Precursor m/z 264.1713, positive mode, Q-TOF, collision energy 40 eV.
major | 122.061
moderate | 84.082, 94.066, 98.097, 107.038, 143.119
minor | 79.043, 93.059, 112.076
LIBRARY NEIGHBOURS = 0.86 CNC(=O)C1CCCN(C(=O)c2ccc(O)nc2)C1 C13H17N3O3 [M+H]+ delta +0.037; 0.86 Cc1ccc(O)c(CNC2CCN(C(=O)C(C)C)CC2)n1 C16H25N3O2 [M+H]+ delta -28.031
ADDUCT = [M+H]+
CANDIDATE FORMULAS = C14H21N3O2 (+2.5 ppm), C12H26NO3P (-3.8 ppm), C7H18FN9O (+8.3 ppm); 7 CHNOPSFCl formulas within 10 ppm
FORMULA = C14H21N3O2
RDBE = 6
GROUPS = amide, lactam
SMILES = CCc1[nH]ccc1C(=O)N(C)C1CCCCNC1=O
